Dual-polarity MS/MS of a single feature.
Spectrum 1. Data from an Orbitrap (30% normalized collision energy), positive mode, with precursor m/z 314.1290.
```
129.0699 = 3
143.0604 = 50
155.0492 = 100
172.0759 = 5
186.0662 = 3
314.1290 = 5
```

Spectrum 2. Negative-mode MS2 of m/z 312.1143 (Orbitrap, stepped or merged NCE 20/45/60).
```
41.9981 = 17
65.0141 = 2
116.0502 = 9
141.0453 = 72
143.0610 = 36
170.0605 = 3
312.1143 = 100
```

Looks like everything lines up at 313.1217 from 314.1290 as [M+H]+; 313.1216 from 312.1143 as [M-H]- neutral.
Q: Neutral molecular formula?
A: C20H15N3O
Q: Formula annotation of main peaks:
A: from the [M-H]- precursor, 143.0610 C9H7N2-, 141.0453 C9H5N2-, 116.0502 C8H6N-, 41.9981 CNO-
Q: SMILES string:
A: c1(C(=O)NN=Cc2c[nH]c3ccccc23)cccc2ccccc12
Q: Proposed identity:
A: N'-(1H-indol-3-ylmethylene)-1-naphthohydrazide
